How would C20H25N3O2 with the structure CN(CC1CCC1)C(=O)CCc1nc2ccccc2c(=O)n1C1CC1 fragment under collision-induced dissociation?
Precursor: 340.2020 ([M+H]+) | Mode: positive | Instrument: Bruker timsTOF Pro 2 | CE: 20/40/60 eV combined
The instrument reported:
173.0719|13;
201.0667|17;
213.1029|5;
241.0978|100;
340.2020|10
Collision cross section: 185.9
